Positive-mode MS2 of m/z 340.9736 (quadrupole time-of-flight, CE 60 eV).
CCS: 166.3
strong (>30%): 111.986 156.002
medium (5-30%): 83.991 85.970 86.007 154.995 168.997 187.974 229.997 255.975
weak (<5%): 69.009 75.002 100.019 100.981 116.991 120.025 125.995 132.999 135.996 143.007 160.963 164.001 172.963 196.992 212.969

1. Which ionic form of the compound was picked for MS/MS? [M+H]+
2. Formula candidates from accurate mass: C19H4Cl2F2 (+1.5 ppm), C12H6ClFN4OS2 (+2.2 ppm), C8H12Cl2F2N2O2S2 (-6.5 ppm), C13H5FO8S (-7.6 ppm), C12H9Cl2F2O3P (+8.5 ppm); 101 CHNOPSFCl formulas within 10 ppm
3. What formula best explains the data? C12H6ClFN4OS2
4. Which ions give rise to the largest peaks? 255.975 C9H4ClFN3OS+, 229.997 C8H6ClFN3S+, 212.969 C8H3ClFN2S+, 111.986 C4H2NOS+
5. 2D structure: n1nc(-c2c(F)cccc2Cl)sc1NC(=O)c1cscn1
